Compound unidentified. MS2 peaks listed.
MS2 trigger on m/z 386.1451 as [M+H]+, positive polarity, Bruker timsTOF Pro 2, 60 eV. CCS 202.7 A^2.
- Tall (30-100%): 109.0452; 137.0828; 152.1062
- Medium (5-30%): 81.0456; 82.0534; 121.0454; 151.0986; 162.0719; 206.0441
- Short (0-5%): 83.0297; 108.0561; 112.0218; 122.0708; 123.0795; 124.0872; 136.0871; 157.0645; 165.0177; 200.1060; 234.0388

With [M+H]+ as the ion type, we get M = 386.1451 - 1.0073 = 385.1378.
The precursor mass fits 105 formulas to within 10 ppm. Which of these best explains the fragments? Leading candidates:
C19H20FN5OS +1.5 ppm, 100%
C16H21F2N5O2S -1.5 ppm, 100%
C17H25FN3O2PS -2.8 ppm, 100%
C16H21F2N5O2S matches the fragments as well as C19H20FN5OS; still, the formula is C19H20FN5OS (+1.5 ppm, RDBE 12).
Fragment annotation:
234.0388 C12H9FNOS+, loss of C7H12N4
206.0441 C11H9FNS+, loss of C8H12N4O
124.0872 C6H10N3+, loss of C13H11FN2OS
112.0218 C5H6NS+, loss of C14H15FN4O
109.0452 C7H6F+, loss of C12H15N5OS; fluorobenzyl
108.0561 C5H6N3+, loss of C14H15FN2OS
For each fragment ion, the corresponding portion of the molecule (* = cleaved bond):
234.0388 *C(=O)c1sc(Cc2ccc(F)cc2)nc1C
206.0441 *c1sc(Cc2ccc(F)cc2)nc1C
124.0872 *c1ccnc(N(C)C)n1
112.0218 *Cc1nc(C)c(*)s1
Spectrum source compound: Cc1nc(Cc2ccc(F)cc2)sc1C(=O)NCc1ccnc(N(C)C)n1, C19H20FN5OS.
